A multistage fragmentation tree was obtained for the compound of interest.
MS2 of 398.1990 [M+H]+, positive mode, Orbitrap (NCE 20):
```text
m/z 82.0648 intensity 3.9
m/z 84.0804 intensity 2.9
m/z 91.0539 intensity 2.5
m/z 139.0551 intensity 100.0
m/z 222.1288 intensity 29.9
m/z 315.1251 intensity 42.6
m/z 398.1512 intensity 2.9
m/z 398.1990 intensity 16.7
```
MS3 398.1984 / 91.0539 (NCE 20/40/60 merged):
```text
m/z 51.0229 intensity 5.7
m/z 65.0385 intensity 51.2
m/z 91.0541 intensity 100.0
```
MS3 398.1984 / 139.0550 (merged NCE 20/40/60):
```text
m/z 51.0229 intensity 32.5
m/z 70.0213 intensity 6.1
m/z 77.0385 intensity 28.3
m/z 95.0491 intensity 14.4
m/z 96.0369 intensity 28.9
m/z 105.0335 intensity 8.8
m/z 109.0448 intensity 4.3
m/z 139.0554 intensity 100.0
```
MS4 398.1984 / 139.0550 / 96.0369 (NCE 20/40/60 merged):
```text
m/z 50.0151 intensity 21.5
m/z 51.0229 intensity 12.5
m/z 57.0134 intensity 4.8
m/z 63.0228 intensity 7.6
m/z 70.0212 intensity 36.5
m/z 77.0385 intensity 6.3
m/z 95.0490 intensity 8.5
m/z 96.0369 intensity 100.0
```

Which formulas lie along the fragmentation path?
C21H25FN5O2+, minus C14H18FN5O2 gives C7H7+
C21H25FN5O2+, minus C13H17N5O gives C8H8FO+, minus C2H3O gives C6H5F+
{"formula": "C21H24FN5O2", "smiles": "COc1ccc(CN2CCC(Oc3ncc(-c4cnn(C)c4)cn3)CC2)cc1F"}
